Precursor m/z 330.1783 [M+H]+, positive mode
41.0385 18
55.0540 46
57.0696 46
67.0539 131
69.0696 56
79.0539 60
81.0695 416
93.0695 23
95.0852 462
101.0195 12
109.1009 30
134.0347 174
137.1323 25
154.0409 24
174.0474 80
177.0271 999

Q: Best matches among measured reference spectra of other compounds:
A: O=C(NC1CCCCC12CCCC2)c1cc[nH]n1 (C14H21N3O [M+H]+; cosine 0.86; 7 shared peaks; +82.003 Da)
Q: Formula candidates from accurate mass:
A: C10H24FN5O6 (-0.1 ppm), C14H19N9O (-0.7 ppm), C16H22F3N3O (-1.4 ppm), C19H21F2N3 (+2.0 ppm), C12H28ClN3O5 (-2.2 ppm); 16 CHNOPSFCl formulas within 5 ppm
Q: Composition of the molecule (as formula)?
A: C16H22F3N3O
Q: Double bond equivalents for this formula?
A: 6
Q: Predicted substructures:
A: amide, pyrrolidine, pyrazole, trifluoromethyl
Q: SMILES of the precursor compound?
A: Cn1ncc(C(=O)N2CC3(C)CC2CC(C)(C)C3)c1C(F)(F)F
Q: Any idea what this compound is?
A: 1,3,3-trimethyl-6-[1-methyl-5-(trifluoromethyl)-1H-pyrazole-4-carbonyl]-6-azabicyclo[3.2.1]octane
Q: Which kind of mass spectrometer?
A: Orbitrap ID-X
Q: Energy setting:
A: 60% (normalized)
